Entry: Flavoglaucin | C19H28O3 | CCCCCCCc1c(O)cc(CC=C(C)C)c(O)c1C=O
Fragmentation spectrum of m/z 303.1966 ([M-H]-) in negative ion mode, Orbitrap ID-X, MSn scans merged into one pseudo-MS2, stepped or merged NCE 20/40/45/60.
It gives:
- INTENSE (above 30% of base peak): 121.0294; 204.0784; 219.1383; 275.2000; 303.1948
- MODERATE (5-30%): 93.0345; 135.0451; 149.0243
